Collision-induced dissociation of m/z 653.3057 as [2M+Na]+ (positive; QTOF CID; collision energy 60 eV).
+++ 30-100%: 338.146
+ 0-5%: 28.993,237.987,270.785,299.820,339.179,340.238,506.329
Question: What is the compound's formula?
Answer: C17H21N3O3
